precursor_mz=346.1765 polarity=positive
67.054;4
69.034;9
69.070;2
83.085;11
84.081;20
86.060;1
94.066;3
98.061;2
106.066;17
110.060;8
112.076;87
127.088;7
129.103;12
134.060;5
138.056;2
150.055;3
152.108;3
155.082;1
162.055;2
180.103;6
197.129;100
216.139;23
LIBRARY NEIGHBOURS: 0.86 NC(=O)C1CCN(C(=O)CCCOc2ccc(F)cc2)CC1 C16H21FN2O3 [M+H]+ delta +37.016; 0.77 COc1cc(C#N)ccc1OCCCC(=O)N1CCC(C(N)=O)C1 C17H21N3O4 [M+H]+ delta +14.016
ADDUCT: [M+H]+
FORMULA: C18H23N3O4
FRAGMENTS: 216.139 C14H18NO+, 197.129 C10H17N2O2+, 112.076 C6H10NO+
DIAGNOSTIC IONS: 84.081 = tetrahydropyridinium (piperidine type)
GROUPS: amide, methoxy, nitrile, benzene ring, piperidine
SMILES: COc1cc(C#N)ccc1OCCCC(=O)N1CCC(C(N)=O)CC1
INSTRUMENT: Bruker timsTOF Pro 2
COLLISION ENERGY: 40 eV
CCS: 188.1
